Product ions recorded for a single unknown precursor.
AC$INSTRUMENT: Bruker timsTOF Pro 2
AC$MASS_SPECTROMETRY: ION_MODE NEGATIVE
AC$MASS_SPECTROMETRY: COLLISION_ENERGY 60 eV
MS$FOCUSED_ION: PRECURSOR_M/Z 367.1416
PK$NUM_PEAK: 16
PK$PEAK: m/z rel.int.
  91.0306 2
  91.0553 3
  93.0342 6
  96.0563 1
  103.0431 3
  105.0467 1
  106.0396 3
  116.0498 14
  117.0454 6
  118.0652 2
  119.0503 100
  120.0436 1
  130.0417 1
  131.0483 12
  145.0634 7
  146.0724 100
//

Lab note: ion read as [M-H]-, so M = 367.1416 + 1.0073 = 368.1489 Da.
Taking C19H20N4O4 from the 85 candidates at 10 ppm (+1.1 ppm error, RDBE 12).
The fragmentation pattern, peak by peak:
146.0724 C8H8N3-, loss of C11H11NO4
131.0483 C9H7O-, loss of C10H12N4O3
119.0503 C8H7O-, loss of C11H12N4O3
117.0454 C7H5N2-, loss of C12H14N2O4
116.0498 C8H6N-, loss of C11H13N3O4
93.0342 C6H5O-, loss of C13H14N4O3
Assigned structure Cc1cc2ncc(C(=O)NC(C)c3ccc(OCC(=O)O)cc3)c(C)n2n1; molecular formula C19H20N4O4.
